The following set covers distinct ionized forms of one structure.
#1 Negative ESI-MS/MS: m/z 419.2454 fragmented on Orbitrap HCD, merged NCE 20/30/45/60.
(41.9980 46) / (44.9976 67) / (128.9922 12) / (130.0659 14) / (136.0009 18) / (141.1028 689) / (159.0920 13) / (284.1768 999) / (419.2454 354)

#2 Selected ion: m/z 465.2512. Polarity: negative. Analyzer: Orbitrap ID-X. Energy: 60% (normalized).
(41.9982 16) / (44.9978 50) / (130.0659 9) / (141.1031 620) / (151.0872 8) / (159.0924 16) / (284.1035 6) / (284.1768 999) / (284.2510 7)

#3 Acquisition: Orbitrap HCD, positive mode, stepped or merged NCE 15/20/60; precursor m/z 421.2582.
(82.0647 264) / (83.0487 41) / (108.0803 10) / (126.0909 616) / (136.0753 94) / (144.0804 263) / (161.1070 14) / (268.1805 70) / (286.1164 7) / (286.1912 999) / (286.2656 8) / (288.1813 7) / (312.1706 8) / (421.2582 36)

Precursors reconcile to 420.2527 from 419.2454 as [M-H]-, 420.2530 from 465.2512 as [M+HCOO]-, 420.2509 from 421.2582 as [M+H]+.
Molecular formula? C25H32N4O2
Formula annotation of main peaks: from the [M+HCOO]- precursor, 284.1768 C17H22N3O-, 141.1031 C7H13N2O-
Q: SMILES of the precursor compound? Cc1[nH]c(C(=O)N2CCC(CC(=O)NCCc3c[nH]c4ccccc34)CC2)c(C)c1C
